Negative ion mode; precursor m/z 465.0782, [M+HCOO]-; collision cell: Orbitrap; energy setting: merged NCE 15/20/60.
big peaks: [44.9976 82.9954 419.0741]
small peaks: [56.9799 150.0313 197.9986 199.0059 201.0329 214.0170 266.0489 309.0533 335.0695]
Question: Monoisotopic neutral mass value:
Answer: 420.0814
Question: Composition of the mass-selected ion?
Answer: C20H21N2O7S2-
Question: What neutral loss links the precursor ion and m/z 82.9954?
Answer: C16H18N2O7S
Question: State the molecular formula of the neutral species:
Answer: C19H20N2O5S2
Question: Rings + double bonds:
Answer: 11
Question: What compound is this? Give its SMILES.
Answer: O=C(NC1CC2CC1CN2S(=O)(=O)c1ccc2c(c1)OCCO2)c1cccs1
